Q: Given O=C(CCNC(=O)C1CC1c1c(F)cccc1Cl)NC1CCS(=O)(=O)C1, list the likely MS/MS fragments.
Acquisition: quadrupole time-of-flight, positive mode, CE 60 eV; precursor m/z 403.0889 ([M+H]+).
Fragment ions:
MAJOR | 134.0533 [C9H7F+] 143.0066 133.0456 [C9H6F+]
MODERATE | 162.0484 169.0224 197.0172 149.0163
MINOR | 136.0432 [C4H10NO2S+] 119.0172 [C4H7O2S+]
CCS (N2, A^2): 198.7
